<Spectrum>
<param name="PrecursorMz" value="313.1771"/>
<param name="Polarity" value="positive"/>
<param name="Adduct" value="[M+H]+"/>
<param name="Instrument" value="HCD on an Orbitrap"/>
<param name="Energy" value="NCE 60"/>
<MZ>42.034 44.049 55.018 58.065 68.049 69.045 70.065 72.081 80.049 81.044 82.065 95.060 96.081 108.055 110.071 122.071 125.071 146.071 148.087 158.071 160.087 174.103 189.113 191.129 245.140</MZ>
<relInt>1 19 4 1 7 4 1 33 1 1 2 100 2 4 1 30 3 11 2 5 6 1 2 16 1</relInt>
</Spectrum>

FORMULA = C16H20N6O
SMILES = CC(C(=O)N1CC2CN(c3ncccn3)CC2C1)n1cccn1
